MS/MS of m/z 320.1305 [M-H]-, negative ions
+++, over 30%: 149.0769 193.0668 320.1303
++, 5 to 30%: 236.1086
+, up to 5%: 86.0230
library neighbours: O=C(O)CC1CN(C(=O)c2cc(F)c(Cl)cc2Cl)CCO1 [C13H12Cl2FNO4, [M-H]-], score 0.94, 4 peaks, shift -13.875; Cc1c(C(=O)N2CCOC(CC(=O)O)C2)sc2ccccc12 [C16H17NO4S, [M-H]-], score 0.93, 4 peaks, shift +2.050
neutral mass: 321.1376
formula: C17H20FNO4
fragments: 236.1086 C16H14NO-; 193.0668 C11H10FO2-; 149.0769 C10H10F-
groups: carboxylic acid; amide; benzene ring; morpholine; aryl fluoride
smiles: C1CCC1(C(=O)N1CCOC(CC(=O)O)C1)c1ccc(F)cc1
instrument: Bruker timsTOF Pro 2
collision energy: 20/40/60 eV combined
ccs: 182.8
